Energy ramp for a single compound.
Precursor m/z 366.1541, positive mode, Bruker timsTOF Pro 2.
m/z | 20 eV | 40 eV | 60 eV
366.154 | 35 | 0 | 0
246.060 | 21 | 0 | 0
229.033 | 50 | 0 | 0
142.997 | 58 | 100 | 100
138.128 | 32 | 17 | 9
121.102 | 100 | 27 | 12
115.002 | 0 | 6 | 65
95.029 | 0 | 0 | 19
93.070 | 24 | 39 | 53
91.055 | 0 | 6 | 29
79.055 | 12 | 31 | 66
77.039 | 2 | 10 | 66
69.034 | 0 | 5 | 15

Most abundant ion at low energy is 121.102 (C9H13+); at high energy it is 142.997 (C6H4FOS+).
Adduct	[M+H]+
Fragments	246.060 C10H13FNO3S+; 229.033 C10H10FO3S+; 142.997 C6H4FOS+; 138.128 C9H16N+; 121.102 C9H13+; 115.002 C5H4FS+; 95.029 C6H4F+; 93.070 C7H9+
Formula	C19H24FNO3S
Smiles	CC(CC(=O)N1CC2(CCC2)C1C1CC1)S(=O)(=O)c1ccc(F)cc1
Name	1-{1-cyclopropyl-2-azaspiro[3.3]heptan-2-yl}-3-(4-fluorobenzenesulfonyl)butan-1-one
